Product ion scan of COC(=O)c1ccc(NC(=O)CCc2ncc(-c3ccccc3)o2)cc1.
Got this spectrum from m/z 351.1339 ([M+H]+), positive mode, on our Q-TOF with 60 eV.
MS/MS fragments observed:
#1 77.0400 -> I=8.1
#2 103.0551 -> I=100.0
#3 105.0346 -> I=10.4
#4 115.0551 -> I=3.9
#5 117.0710 -> I=4.5
#6 158.0608 -> I=10.9
Collision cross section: 195.4
